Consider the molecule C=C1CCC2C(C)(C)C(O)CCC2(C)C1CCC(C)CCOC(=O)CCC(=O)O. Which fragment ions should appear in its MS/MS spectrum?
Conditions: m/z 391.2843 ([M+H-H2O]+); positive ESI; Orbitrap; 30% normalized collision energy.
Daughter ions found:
203.1803 | 48 C15H23+; 191.0707 | 71; 163.1484 | 60 C12H19+; 149.1322 | 100 C11H17+; 135.1165 | 90 C10H15+; 123.1172 | 54 C9H15+; 121.1009 | 98 C9H13+; 109.1011 | 57 C8H13+; 95.0852 | 88 C7H11+; 81.0697 | 49 C6H9+
